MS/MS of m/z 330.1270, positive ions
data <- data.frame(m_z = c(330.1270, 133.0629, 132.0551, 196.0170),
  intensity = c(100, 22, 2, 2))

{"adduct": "[M+H]+", "candidate_formulas": "C17H19N3O2S (-0.2 ppm), C9H23N5O4S2 (+1.8 ppm), C11H22Cl2FN5O (+3.6 ppm), C10H16FN9OS (+4.5 ppm); 26 CHNOPSFCl formulas within 5 ppm", "formula": "C17H19N3O2S", "precursor_ion": "C17H20N3O2S+", "rdbe": "10", "smiles": "Cc1cc(C)c(C)c(S(=O)(=O)Nc2ccn3nccc3c2)c1C", "instrument": "Orbitrap ID-X", "collision_energy": "NCE 20%"}
